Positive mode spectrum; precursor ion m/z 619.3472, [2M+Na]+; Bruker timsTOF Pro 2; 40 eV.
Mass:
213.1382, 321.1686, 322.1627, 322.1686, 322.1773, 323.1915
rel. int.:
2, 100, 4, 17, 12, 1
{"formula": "C17H22N4O", "fragments": "321.1686 C17H22N4NaO+", "smiles": "CN(c1ccccc1)C1CCN(C(=O)Cn2cccn2)CC1"}
